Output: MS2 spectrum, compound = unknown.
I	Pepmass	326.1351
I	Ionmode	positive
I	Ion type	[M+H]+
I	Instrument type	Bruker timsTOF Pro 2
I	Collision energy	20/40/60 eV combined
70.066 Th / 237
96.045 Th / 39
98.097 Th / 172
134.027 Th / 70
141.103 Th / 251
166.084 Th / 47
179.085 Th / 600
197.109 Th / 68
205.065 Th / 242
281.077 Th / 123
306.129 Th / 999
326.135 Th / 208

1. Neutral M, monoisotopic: 325.1272
2. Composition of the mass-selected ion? C12H22F2N3O3S+
3. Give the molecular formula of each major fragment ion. 306.129 C12H21FN3O3S+; 281.077 C10H15F2N2O3S+; 205.065 C7H13N2O3S+; 197.109 C10H14FN2O+; 179.085 C6H15N2O2S+; 141.103 C7H13N2O+; 134.027 C4H8NO2S+; 70.066 C4H8N+
4. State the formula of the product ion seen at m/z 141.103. C7H13N2O+
5. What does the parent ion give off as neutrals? FH (hydrogen fluoride) to 306.129, C2H7N (dimethylamine or ethylamine) to 281.077
6. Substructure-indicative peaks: 70.066 = pyrrolinium (proline/pyrrolidine immonium)
7. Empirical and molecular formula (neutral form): C12H21F2N3O3S
8. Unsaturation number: 3
9. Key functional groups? sulfonamide; urea; pyrrolidine
10. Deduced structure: C(=O)(NCC1(C(F)F)CC1)N1CCC(S(=O)(=O)NCC)C1
11. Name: N-{[1-(difluoromethyl)cyclopropyl]methyl}-3-(ethylsulfamoyl)pyrrolidine-1-carboxamide
